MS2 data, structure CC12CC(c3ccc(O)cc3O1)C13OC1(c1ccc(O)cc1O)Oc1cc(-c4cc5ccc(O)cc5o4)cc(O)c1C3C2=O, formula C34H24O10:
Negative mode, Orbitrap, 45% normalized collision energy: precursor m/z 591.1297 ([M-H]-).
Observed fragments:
109.029 100 <C6H5O2->
373.071 25 <C22H13O6->
481.093 23 <C28H17O8->
372.063 15 <C22H12O6->
293.045 14 <C17H9O5->
136.016 5 <C7H4O3->
463.083 4 <C28H15O7->
345.076 4 <C21H13O5->
